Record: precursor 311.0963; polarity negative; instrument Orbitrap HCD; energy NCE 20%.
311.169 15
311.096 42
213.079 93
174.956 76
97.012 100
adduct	[M-H]-
neutral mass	312.1045
candidate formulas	C14H18FN2O3P (-1.1 ppm), C11H16F4N4S (+1.3 ppm), C16H16N4OS (-2.9 ppm); 26 CHNOPSFCl formulas within 5 ppm
formula	C16H16N4OS
smiles	Cn1cc(-c2cc(CNC(=O)Cc3cccs3)ccn2)cn1
